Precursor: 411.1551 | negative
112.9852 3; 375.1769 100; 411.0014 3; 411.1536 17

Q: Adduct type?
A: [M+Cl]-
Q: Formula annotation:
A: C17H24N6O4
Q: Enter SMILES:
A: Cn1cncc1CC(NC(=O)C1CCC(=O)N1)C(=O)N1CCCC1C(N)=O
Q: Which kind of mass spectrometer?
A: Orbitrap ID-X
Q: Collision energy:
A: NCE 15%
